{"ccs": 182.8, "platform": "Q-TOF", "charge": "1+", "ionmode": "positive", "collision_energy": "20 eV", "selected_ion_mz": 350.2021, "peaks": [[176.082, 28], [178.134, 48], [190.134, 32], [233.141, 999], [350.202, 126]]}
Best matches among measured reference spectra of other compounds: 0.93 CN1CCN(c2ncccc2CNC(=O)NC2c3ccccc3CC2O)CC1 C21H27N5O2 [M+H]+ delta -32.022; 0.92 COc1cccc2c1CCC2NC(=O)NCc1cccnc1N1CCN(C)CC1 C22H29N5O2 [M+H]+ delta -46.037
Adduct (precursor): [M+H]+
Give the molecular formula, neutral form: C17H27N5OS
Deduce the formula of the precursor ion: C17H28N5OS+
Translate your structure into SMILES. CN1CCN(c2ncccc2CNC(=O)N(C)C2CCSC2)CC1
Name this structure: 3-methyl-1-{[2-(4-methylpiperazin-1-yl)pyridin-3-yl]methyl}-3-(thiolan-3-yl)urea
